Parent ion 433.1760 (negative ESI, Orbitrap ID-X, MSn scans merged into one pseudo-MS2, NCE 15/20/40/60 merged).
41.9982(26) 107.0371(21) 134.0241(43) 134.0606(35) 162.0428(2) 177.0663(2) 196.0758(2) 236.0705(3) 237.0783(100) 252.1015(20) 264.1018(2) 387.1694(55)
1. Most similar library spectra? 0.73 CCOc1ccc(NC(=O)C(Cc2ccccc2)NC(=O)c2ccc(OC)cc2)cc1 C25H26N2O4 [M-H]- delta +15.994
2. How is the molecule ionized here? [M+HCOO]-
3. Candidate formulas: C11H29ClN8O3S (+1.6 ppm), C24H24N2O3 (-2.3 ppm), C14H33N2O6PS (-4.9 ppm); 48 CHNOPSFCl formulas within 5 ppm
4. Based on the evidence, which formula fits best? C24H24N2O3
5. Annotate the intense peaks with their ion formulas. 387.1694 C24H23N2O3-, 134.0606 C8H8NO-, 134.0241 C7H4NO2-
6. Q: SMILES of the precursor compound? COc1ccc(NC(=O)C(Cc2ccccc2)NC(=O)c2ccc(C)cc2)cc1
